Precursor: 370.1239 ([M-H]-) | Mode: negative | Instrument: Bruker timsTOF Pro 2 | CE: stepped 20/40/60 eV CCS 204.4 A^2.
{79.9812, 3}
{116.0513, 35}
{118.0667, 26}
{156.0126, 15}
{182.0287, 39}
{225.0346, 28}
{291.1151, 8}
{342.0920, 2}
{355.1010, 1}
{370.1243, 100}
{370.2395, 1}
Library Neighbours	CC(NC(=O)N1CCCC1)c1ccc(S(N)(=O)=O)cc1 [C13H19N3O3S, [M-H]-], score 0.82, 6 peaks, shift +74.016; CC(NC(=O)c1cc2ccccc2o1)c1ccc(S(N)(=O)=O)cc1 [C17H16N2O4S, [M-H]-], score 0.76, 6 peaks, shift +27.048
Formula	C19H21N3O3S
Fragments	182.0287 C8H8NO2S-, 156.0126 C6H6NO2S-, 118.0667 C8H8N-, 116.0513 C8H6N-, 79.9812 H2NO2S-
Groups	amide, sulfonamide, benzene ring, indole
Smiles	CCn1c(C(=O)NC(C)c2ccc(S(N)(=O)=O)cc2)cc2ccccc21
Name	1-ethyl-N-[1-(4-sulfamoylphenyl)ethyl]-1H-indole-2-carboxamide
